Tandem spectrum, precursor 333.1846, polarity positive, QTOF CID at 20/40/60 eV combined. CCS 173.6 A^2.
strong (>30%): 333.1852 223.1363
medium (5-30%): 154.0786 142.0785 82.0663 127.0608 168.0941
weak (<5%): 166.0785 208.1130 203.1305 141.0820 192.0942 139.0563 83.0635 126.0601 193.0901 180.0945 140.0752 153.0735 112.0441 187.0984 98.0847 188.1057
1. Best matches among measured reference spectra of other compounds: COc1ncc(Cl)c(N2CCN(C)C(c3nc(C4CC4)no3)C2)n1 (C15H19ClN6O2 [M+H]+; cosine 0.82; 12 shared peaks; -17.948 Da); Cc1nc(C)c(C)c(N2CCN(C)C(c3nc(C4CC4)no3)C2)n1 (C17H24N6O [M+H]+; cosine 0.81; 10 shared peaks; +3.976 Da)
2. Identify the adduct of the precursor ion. [M+H]+
3. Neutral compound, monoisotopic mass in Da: 332.1761
4. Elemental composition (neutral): C16H21FN6O
5. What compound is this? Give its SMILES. CCc1ncnc(N2CCN(C)C(c3nc(C4CC4)no3)C2)c1F
